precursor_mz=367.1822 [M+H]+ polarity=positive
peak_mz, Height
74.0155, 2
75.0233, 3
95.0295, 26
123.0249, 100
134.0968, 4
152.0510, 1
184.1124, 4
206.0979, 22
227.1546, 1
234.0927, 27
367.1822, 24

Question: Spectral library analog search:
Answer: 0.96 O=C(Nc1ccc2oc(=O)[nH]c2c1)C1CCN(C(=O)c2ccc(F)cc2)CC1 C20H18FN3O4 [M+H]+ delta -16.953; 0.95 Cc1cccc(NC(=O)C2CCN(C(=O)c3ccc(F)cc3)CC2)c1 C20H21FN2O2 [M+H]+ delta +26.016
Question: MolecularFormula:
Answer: C22H23FN2O2
Question: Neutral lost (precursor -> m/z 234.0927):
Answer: C9H11N
Question: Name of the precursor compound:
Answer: N-(2,3-dihydro-1H-inden-5-yl)-1-(4-fluorobenzoyl)piperidine-4-carboxamide
Question: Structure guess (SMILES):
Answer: O=C(Nc1ccc2c(c1)CCC2)C1CCN(C(=O)c2ccc(F)cc2)CC1
Question: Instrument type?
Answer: Bruker timsTOF Pro 2
Question: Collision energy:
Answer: 20/40/60 eV combined
Question: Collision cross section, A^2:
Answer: 194.3
